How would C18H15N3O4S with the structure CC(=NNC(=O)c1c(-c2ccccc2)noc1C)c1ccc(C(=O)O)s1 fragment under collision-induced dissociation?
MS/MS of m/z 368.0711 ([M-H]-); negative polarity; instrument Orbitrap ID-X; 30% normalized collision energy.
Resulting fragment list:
ABUNDANT, 30-100% | 56.9798,124.0217 [C6H6NS-]
LESS ABUNDANT, 5-30% | 41.9980 [CNO-],200.0578 [C11H8N2O2-],201.0656 [C11H9N2O2-],324.0793 [C17H14N3O2S-]
LOW ABUNDANCE, 0-5% | 109.0109 [C6H5S-],139.0326 [C6H7N2S-],158.0599,266.0918
